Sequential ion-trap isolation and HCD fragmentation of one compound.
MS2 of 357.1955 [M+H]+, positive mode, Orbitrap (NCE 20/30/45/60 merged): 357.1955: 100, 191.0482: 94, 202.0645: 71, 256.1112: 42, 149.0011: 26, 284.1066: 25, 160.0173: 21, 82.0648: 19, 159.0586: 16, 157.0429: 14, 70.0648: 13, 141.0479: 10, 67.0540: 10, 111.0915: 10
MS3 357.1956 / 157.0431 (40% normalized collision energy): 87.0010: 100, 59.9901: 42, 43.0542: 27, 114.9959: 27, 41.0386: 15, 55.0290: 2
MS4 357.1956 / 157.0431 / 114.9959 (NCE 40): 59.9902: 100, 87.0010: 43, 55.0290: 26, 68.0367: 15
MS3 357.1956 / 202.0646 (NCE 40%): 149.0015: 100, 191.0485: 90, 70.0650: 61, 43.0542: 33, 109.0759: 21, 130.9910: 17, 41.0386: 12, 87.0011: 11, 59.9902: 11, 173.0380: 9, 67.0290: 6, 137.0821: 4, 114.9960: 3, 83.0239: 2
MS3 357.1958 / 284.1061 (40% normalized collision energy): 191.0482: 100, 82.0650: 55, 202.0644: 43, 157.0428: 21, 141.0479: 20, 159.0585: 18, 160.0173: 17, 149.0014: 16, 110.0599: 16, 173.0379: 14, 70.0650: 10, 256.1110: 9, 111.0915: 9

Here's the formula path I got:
C16H29N4O3S+, minus C10H20N2O2 gives C6H9N2OS+, minus C3H6 gives C3H3N2OS+
C16H29N4O3S+, minus C9H17NO gives C7H12N3O2S+
C16H29N4O3S+, minus C4H11N gives C12H18N3O3S+
Question: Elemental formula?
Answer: C16H28N4O3S
Question: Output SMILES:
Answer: c1nc(S(=O)(=O)N2CCC(C(=O)NC(C)CC)CC2)cn1C(C)C
Question: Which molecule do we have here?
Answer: N-(BUTAN-2-YL)-1-{[1-(PROPAN-2-YL)-1H-IMIDAZOL-4-YL]SULFONYL}PIPERIDINE-4-CARBOXAMIDE
